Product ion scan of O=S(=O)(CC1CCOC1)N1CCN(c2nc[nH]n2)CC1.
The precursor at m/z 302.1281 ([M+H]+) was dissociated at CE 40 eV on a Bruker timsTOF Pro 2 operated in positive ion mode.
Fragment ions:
111.067 / 100
138.078 / 84
110.059 / 81
85.052 / 48
151.086 / 17
154.109 / 16
98.059 / 15
97.051 / 15
